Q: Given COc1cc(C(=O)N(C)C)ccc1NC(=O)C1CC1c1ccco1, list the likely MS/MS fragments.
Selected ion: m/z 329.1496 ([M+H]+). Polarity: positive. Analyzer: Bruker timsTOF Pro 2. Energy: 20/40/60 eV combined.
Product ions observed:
{"Mz": [329.1498,195.1132,150.0556,135.0434,107.0496,79.0545,77.0387,72.0445], "h": [100,66,70,42,29,34,42,51]}
